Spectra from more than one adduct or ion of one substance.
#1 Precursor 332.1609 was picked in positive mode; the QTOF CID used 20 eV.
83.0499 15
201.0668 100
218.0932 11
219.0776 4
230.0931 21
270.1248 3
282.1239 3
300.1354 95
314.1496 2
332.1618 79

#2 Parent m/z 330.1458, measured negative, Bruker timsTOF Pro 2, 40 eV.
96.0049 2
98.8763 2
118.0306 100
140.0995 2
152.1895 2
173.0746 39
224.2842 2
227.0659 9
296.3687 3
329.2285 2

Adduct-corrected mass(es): 331.1536 from 332.1609 as [M+H]+, 331.1531 from 330.1458 as [M-H]-.
formula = C17H21N3O4
fragments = from the [M+H]+ precursor, 300.1354 C16H18N3O3+; 230.0931 C12H12N3O2+; 218.0932 C11H12N3O2+; 201.0668 C11H9N2O2+; 83.0499 C5H7O+
name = rac-N-[(3R,4R)-4-methoxyoxan-3-yl]-3-(4-methoxyphenyl)-1H-pyrazole-5-carboxamide
smiles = c1cc(-c2cc(C(=O)NC3COCCC3OC)[nH]n2)ccc1OC
